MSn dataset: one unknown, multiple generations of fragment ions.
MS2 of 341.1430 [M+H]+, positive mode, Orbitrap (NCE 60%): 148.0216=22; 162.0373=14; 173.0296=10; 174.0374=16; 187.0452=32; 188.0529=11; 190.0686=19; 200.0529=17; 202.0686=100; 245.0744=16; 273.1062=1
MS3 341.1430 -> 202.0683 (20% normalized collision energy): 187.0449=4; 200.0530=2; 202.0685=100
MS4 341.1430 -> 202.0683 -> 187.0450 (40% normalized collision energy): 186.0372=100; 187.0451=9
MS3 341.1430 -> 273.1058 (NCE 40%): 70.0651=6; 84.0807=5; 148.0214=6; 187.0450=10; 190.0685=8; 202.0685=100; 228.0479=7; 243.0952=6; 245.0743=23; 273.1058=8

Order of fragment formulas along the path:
C18H21N4OS+ -(C6H9N3O)-> C12H12NS+ -(CH3)-> C11H9NS+
C18H21N4OS+ -(C3H4N2)-> C15H17N2OS+
formula	C18H20N4OS
smiles	n1(CCC(=O)N2CCCC(c3nc4ccccc4s3)C2)ccnc1
